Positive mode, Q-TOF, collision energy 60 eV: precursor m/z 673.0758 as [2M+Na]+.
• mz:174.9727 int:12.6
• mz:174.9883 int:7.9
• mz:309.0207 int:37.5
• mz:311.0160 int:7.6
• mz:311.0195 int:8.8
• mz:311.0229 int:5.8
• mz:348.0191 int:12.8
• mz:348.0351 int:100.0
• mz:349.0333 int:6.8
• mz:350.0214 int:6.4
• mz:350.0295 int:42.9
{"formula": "C14H10ClF2N3O2", "precursor_ion": "C28H20Cl2F4N6NaO4+"}
